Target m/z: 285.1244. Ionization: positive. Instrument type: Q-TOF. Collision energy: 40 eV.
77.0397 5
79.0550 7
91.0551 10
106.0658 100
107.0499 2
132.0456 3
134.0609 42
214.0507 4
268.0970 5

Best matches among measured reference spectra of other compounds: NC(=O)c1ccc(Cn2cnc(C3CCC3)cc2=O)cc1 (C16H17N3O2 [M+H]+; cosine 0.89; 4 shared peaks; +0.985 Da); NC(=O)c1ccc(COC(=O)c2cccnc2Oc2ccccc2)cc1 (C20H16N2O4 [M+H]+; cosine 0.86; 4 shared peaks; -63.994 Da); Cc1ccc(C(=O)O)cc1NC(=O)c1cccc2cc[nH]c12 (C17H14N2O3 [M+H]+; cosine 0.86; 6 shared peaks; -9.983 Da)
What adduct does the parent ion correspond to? [M+H]+
Formulas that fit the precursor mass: C9H22ClN4O2P (+0.8 ppm), C16H16N2O3 (+3.6 ppm), C11H22F2N2S2 (-7.5 ppm); 32 CHNOPSFCl formulas within 10 ppm
Provide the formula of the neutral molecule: C16H16N2O3
Precursor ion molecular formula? C16H17N2O3+
Structural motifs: amide, imide, benzene ring
Connectivity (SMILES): NC(=O)c1ccc(CN2C(=O)C3CC=CCC3C2=O)cc1
